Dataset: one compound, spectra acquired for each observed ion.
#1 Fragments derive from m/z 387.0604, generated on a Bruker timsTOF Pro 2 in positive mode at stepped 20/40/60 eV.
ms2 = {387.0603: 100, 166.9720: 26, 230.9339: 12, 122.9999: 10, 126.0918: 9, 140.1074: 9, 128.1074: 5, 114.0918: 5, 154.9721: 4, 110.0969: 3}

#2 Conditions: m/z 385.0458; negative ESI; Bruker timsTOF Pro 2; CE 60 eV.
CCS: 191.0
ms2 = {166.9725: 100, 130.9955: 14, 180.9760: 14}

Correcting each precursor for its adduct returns 386.0531 from 387.0604 as [M+H]+, 386.0531 from 385.0458 as [M-H]-.
1. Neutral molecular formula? C16H19ClN2O3S2
2. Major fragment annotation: from the [M-H]- precursor, 166.9725 C8H4ClS-
3. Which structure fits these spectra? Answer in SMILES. O=S(=O)(NCC1CN(C2CC2)CCO1)c1cc2cc(Cl)ccc2s1
